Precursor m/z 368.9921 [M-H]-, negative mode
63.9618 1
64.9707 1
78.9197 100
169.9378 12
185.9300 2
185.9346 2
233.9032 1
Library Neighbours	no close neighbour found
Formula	C14H15BrN2O3S
Fragments	169.9378 C6H3BrO-; 78.9197 Br-
Smiles	CCOc1cc(S(=O)(=O)NCc2cccnc2)ccc1Br
Instrument	Bruker timsTOF Pro 2
Collision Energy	60 eV
Ccs	177.2
